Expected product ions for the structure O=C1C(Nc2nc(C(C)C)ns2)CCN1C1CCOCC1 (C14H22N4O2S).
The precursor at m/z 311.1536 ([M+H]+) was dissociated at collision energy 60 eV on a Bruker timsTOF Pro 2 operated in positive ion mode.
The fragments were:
mz,intensity,formula
70.065,100,C4H8N+
74.006,31,
84.044,78,C4H6NO+
101.017,87,
102.038,48,
114.092,43,C6H12NO+
154.044,34,C6H8N3S+
170.075,51,C7H12N3S+
Ion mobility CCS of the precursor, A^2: 176.3
